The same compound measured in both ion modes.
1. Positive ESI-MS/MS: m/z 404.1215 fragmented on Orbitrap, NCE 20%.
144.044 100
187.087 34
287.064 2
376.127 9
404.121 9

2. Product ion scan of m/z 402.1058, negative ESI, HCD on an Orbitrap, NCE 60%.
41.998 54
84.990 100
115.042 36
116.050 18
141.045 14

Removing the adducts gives 403.1142 from 404.1215 as [M+H]+; 403.1131 from 402.1058 as [M-H]-.
Formula	C20H16F3N3O3
Fragments	from the [M-H]- precursor, 141.045 C9H5N2-, 116.050 C8H6N-, 115.042 C8H5N-, 84.990 CF3O-, 41.998 CNO-
Smiles	O=C1NCCN(C(=O)c2ccc3cc[nH]c3c2)C1c1ccc(OC(F)(F)F)cc1
